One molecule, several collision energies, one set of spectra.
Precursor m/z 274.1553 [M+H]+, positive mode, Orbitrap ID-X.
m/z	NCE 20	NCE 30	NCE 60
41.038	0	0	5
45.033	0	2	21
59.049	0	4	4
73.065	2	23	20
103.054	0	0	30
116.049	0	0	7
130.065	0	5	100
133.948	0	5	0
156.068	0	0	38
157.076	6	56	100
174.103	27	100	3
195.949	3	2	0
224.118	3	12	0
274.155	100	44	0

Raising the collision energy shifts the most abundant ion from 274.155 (C15H20N3O2+) to 130.065 (C9H8N+).
1. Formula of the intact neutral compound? C15H19N3O2
2. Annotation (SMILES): N(Cc1ccccc1-n1ccnc1)C(=O)C(C)COC
